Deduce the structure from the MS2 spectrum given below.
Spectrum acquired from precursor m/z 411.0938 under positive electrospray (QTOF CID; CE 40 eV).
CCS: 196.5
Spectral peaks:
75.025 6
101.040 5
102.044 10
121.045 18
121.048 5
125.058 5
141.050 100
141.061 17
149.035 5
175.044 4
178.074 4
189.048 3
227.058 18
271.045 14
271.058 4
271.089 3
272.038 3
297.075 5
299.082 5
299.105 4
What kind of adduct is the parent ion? [M+Na]+
Monoisotopic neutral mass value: 388.1035
What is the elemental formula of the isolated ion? C20H15F3N2NaO3+
Key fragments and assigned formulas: 149.035 C7H5N2O2+; 141.050 C8H7F2+; 121.045 C8H6F+
Assignment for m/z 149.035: C7H5N2O2+
Precursor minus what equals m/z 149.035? C13H10F3NaO
Molecular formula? C20H15F3N2O3
Degrees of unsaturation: 13
functional_groups: ester; benzene ring; aryl fluoride
Report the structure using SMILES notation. Cc1cc(=O)c(C(=O)OC(C)c2c(F)cccc2F)nn1-c1ccccc1F
